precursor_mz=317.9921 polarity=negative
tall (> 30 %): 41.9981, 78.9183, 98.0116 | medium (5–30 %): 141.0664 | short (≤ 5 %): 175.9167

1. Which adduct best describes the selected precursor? [M-H]-
2. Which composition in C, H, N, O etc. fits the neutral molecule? C10H14BrN3O2S
3. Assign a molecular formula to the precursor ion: C10H13BrN3O2S-
4. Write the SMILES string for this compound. CC(C)C(NC(=O)Nc1cscc1Br)C(N)=O
5. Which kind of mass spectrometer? Orbitrap ID-X
6. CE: NCE 60
